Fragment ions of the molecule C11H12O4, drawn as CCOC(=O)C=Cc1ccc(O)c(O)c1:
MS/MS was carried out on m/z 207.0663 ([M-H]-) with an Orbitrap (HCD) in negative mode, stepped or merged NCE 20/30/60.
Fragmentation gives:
132.0215|0.06[C8H4O2-] 133.0293|0.43[C8H5O2-] 134.0370|0.20[C8H6O2-] 135.0448|0.31[C8H7O2-] 137.0240|0.04 161.0240|0.20[C9H5O3-] 178.0266|0.02[C9H6O4-] 179.0344|0.22[C9H7O4-] 207.0655|1.00[C11H11O4-]
